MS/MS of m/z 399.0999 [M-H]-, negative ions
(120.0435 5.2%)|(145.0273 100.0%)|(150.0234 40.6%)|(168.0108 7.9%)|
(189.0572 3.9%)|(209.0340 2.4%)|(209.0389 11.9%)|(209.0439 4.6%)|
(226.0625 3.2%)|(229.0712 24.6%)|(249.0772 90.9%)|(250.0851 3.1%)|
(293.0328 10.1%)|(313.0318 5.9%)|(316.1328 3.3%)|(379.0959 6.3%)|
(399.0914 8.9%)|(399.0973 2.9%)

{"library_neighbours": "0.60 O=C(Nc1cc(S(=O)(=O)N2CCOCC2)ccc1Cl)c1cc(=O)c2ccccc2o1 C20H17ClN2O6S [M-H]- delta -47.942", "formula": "C18H19F3N2O3S", "smiles": "O=S(=O)(c1cccc(NCc2ccc(C(F)(F)F)cc2)c1)N1CCOCC1", "instrument": "Bruker timsTOF Pro 2", "collision_energy": "40 eV", "ccs": "190.8"}
